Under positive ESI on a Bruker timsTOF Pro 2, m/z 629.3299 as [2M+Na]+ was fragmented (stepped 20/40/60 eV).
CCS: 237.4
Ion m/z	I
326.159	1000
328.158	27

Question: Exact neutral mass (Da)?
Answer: 303.1695
Question: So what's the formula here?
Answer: C15H21N5O2
Question: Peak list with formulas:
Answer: 326.159 C15H21N5NaO2+
